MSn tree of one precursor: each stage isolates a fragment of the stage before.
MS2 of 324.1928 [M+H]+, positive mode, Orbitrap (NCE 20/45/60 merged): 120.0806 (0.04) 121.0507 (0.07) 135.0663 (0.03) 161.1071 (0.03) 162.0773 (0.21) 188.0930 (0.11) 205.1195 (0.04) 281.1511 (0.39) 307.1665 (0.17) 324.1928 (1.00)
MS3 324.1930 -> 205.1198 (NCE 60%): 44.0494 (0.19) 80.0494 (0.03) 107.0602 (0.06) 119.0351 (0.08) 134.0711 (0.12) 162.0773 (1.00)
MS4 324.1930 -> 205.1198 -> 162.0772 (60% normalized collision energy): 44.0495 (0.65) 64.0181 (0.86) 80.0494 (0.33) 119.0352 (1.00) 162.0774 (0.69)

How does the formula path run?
C17H22N7+ -(C8H9N)-> C9H13N6+ -(C2H5N)-> C7H8N5+
Suggest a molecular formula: C17H21N7
Which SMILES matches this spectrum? NCCn1ncc2c(N3CCN(c4ccccc4)CC3)ncnc21
